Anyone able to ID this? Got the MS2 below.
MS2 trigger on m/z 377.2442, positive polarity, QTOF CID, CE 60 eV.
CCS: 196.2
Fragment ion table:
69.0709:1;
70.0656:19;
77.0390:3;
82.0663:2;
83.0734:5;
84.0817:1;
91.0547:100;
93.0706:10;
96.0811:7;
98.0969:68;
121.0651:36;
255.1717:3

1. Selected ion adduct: [M+H]+
2. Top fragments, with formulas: 121.0651 C8H9O+; 98.0969 C6H12N+; 93.0706 C7H9+; 91.0547 C7H7+; 70.0656 C4H8N+
3. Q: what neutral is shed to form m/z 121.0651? C13H24N2O3
4. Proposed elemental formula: C21H32N2O4
5. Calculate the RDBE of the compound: 7
6. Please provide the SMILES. COc1ccccc1COC1CCN(C(=O)COC2CCN(C)CC2)CC1
